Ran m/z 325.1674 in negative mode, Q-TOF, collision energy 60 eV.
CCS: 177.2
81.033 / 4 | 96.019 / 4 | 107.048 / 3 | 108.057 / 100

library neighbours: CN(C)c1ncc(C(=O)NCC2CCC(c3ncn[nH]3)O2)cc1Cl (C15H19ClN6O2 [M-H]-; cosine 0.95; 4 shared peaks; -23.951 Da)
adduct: [M-H]-
formula: C18H22N4O2
fragments: 108.057 C5H6N3-; 96.019 C3H2N3O-; 81.033 C5H5O-
rdbe: 10
smiles: Cc1ccccc1C1(C(=O)NCC2CCC(c3ncn[nH]3)O2)CC1
